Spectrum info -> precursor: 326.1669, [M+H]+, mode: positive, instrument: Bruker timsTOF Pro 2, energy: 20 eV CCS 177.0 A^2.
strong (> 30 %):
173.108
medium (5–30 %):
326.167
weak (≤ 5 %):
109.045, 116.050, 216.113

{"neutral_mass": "325.1590", "formula": "C19H20FN3O", "fragments": "116.050 C8H6N+; 109.045 C7H6F+", "smiles": "CCN(CC(=O)NCc1ccc(F)cc1)Cc1ccccc1C#N", "name": "2-{[(2-cyanophenyl)methyl](ethyl)amino}-N-[(4-fluorophenyl)methyl]acetamide"}
